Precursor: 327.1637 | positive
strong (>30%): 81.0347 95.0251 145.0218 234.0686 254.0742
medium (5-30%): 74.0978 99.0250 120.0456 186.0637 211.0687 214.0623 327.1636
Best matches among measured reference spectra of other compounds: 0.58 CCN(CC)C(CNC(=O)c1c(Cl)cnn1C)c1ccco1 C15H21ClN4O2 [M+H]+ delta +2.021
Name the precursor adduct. [M+H]+
Formulas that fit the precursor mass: C8H20F2N10S (+0.9 ppm), C13H25F2N2O3P (-2.0 ppm), C14H25ClF2N2O2 (-2.6 ppm), C15H20F2N4O2 (+3.0 ppm), C15H28F2OS2 (+4.5 ppm); 37 CHNOPSFCl formulas within 10 ppm
Composition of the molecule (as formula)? C15H20F2N4O2
Which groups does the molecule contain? amide; tertiary amine; furan; pyrazole
Identify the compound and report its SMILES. CCN(CC)C(CNC(=O)c1ccnn1C(F)F)c1ccco1
Instrument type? Bruker timsTOF Pro 2
Collision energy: 20/40/60 eV combined
Collision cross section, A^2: 170.1
